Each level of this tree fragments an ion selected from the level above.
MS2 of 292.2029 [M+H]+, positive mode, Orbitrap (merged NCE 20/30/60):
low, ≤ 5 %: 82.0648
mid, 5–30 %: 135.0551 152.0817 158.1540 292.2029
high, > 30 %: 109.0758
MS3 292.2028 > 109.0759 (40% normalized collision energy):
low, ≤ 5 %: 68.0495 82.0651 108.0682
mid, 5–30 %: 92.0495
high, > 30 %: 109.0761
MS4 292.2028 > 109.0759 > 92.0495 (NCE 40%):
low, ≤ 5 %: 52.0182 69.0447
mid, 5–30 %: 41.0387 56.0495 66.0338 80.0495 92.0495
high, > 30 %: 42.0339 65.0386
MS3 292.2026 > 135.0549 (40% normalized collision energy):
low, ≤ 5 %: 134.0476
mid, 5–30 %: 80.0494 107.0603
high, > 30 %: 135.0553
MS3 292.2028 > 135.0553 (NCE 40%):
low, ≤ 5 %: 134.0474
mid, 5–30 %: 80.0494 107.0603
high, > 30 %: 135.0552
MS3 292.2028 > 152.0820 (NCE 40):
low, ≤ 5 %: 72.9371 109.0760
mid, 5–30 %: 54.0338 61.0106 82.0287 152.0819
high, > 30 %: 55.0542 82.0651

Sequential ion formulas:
C16H26N3O2+ -(C10H17NO2)-> C6H9N2+ -(H3N)-> C6H6N+
C16H26N3O2+ -(C9H19NO)-> C7H7N2O+
C16H26N3O2+ -(C9H19NO)-> C7H7N2O+
C16H26N3O2+ -(C9H16O)-> C7H10N3O+
Formula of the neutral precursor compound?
C16H25N3O2
SMILES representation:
Cc1cnccc1NC(=O)NC(C)(CO)C1CCCCC1
